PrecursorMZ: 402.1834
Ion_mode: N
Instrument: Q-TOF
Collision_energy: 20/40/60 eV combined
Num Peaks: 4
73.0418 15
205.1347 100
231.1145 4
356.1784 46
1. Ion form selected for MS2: [M+HCOO]-
2. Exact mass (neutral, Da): 357.1853
3. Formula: C20H24FN3O2
4. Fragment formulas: 356.1784 C20H23FN3O2-; 205.1347 C12H17N2O-; 73.0418 C2H5N2O-
5. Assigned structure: Cc1ccc(C)c(C(C)NC(=O)CNC(=O)NCc2ccc(F)cc2)c1
